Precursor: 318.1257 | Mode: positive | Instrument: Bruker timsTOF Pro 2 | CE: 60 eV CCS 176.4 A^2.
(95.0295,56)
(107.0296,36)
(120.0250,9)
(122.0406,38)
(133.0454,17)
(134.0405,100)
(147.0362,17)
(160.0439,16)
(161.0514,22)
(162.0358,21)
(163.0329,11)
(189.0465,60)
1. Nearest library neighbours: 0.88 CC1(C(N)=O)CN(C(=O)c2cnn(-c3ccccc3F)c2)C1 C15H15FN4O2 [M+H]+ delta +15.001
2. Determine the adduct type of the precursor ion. [M+H]+
3. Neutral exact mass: 317.1176
4. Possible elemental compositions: C13H23ClF3NS (-2.4 ppm), C10H24ClN3O4S (+2.6 ppm), C16H16FN3O3 (+2.7 ppm), C13H20FN3O3S (-7.9 ppm); 51 CHNOPSFCl formulas within 10 ppm
5. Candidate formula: C16H16FN3O3
6. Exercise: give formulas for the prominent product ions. 189.0465 C10H6FN2O+; 161.0514 C9H6FN2+; 95.0295 C6H4F+
7. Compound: 3-cyclopropyl-2-{[1-(4-fluorophenyl)-1H-pyrazol-4-yl]formamido}propanoic acid
8. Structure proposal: C(C1CC1)C(NC(=O)c1cnn(-c2ccc(F)cc2)c1)C(=O)O
